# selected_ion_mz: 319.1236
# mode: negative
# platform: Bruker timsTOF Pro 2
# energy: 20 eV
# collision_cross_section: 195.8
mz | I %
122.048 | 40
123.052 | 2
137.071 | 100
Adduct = [M-H]-
Neutral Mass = 320.1307
Formula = C15H20N4O2S
Precursor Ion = C15H19N4O2S-
Fragments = 137.071 C7H9N2O-; 122.048 C6H6N2O-
Smiles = COc1ncc(C)cc1NC(=O)NC(C)(C)c1nc(C)cs1
Name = 1-(2-methoxy-5-methylpyridin-3-yl)-3-[2-(4-methyl-1,3-thiazol-2-yl)propan-2-yl]urea
